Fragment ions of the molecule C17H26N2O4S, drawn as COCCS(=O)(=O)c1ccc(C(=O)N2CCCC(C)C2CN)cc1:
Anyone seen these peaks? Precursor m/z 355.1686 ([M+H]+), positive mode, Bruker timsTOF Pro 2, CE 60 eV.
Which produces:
major [> 30 %] | 105.034 [C7H5O+]	121.029	215.132 [C14H17NO+]
moderate [5–30 %] | 77.039 [C6H5+]	93.034 [C6H5O+]	93.070 [C7H9+]	95.086 [C7H11+]	98.097 [C6H12N+]	103.018 [C7H3O+]	104.026 [C7H4O+]	112.113 [C7H14N+]	135.044	187.136 [C13H17N+]	195.012 [C9H7O3S+]	227.038 [C10H11O4S+]
minor [≤ 5 %] | 91.055 [C7H7+]
CCS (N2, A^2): 194.9
